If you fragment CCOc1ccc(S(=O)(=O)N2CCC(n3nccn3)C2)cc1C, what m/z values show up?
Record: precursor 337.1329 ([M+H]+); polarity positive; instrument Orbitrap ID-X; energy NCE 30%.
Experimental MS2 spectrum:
strong (>30%): 199.042 [C9H11O3S+] 163.086
medium (5-30%): 151.075 201.044 [C6H9N4O2S+] 153.091 68.049 [C4H6N+]
weak (<5%): 161.115 137.082 [C6H9N4+] 160.112 123.044 91.054 [C7H7+] 79.054 [C6H7+] 337.134 [C15H21N4O3S+]
